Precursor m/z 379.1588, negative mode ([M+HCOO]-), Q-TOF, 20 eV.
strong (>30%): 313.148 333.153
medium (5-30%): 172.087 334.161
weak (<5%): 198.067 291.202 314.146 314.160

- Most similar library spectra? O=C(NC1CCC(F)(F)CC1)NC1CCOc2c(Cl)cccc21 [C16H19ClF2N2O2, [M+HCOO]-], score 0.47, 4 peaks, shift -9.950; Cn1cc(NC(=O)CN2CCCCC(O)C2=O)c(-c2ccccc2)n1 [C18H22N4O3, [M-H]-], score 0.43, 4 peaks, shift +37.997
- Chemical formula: C17H20F2N4O
- Major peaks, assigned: 333.153 C17H19F2N4O-, 313.148 C17H18FN4O-, 172.087 C10H10N3-
- Deduced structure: O=C(CCc1nncn1-c1ccccc1)NCC1CCC(F)(F)C1
